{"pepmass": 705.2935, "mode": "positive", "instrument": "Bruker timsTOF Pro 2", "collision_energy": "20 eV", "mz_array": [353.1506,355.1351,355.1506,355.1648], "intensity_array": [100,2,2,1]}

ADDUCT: [2M+H]+
FORMULA: C20H20N2O4
